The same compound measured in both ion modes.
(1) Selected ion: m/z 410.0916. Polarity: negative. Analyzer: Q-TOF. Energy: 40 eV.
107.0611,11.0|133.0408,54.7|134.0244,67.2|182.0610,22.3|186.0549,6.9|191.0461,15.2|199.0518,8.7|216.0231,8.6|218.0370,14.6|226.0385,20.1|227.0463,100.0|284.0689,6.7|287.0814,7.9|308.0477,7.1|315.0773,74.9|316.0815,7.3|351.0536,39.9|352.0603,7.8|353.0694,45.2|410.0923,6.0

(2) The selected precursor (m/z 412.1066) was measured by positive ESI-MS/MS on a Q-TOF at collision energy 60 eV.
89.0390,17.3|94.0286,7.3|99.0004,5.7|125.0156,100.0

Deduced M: 411.0989 from 410.0916 as [M-H]-, 411.0993 from 412.1066 as [M+H]+.
What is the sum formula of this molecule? C21H18ClN3O4. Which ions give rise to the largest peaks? from the [M-H]- precursor, 353.0694 C19H14ClN2O3-; 315.0773 C19H11N2O3-; 227.0463 C12H7N2O3-; 134.0244 C7H4NO2-; 133.0408 C7H5N2O-. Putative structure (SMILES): NC(=O)COc1cccc(NC(=O)c2ccc(=O)n(Cc3ccccc3Cl)c2)c1.
